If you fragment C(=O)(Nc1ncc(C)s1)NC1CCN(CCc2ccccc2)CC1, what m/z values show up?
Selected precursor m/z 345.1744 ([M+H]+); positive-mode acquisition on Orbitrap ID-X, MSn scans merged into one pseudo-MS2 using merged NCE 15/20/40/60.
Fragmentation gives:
5-30%: 51.0229 [C4H3+]	77.0385 [C6H5+]	79.0541 [C6H7+]	95.0490 [C6H7O+]	103.0541 [C8H7+]	115.0323 [C4H7N2S+]	139.0865 [C7H11N2O+]	141.0116 [C5H5N2OS+]	205.1699 [C13H21N2+]	345.1741 [C18H25N4OS+] | >30%: 105.0697 [C8H9+]	231.1492 [C14H19N2O+]
